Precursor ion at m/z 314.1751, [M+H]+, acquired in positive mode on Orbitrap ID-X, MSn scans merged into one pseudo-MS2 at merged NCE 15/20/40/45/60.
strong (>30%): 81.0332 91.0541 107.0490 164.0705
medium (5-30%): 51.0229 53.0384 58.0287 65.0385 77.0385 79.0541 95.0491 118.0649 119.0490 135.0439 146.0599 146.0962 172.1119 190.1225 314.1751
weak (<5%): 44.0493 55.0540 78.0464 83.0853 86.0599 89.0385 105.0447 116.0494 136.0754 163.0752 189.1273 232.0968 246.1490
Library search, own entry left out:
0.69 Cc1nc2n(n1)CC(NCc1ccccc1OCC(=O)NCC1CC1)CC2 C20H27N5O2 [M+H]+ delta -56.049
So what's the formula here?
C19H23NO3
Key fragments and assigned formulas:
164.0705 C9H10NO2+; 146.0599 C9H8NO+; 107.0490 C7H7O+; 95.0491 C6H7O+; 91.0541 C7H7+; 81.0332 C5H5O+; 79.0541 C6H7+; 77.0385 C6H5+
Informative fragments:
91.0541 = benzyl/tropylium, 77.0385 = phenyl
Which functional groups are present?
amide, benzene ring, furan
Resolved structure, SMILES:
O=C(COc1ccc(C2CCCCC2)cc1)NCc1ccco1
